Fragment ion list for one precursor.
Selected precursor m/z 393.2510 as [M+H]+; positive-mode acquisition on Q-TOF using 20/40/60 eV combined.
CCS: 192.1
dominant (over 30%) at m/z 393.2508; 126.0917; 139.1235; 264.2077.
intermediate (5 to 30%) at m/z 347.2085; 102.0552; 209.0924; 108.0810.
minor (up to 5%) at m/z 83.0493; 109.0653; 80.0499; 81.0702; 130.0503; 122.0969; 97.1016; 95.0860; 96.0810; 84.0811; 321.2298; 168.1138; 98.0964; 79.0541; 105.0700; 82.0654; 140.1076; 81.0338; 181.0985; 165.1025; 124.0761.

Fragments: 347.2085 C18H27N4O3+, 264.2077 C15H26N3O+, 209.0924 C10H13N2O3+, 139.1235 C8H15N2+, 126.0917 C7H12NO+, 108.0810 C7H10N+, 102.0552 C4H8NO2+, 83.0493 C5H7O+
Neutral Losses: C2H6O (ethanol) to 347.2085
Formula: C20H32N4O4
Rdbe: 7
Smiles: CCOC(=O)NCC(=O)N1CCCC(Cc2nc(C3CCCCCC3)no2)C1
